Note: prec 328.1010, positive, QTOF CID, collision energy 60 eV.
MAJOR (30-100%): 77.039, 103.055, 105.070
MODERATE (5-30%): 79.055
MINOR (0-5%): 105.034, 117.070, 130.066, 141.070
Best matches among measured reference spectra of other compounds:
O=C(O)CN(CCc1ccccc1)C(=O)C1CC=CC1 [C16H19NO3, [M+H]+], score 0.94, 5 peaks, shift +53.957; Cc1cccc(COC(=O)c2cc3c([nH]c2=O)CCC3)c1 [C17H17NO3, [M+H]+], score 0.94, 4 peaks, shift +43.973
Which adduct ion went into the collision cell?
[M+H]+
Which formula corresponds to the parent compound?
C18H17NO3S
Annotate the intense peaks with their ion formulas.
105.070 C8H9+; 103.055 C8H7+; 77.039 C6H5+
Elucidated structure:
S(=O)(=O)(Cc1coc(-c2ccccc2)n1)Cc1ccccc1C
Substance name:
4-{[(2-methylphenyl)methanesulfonyl]methyl}-2-phenyl-1,3-oxazole
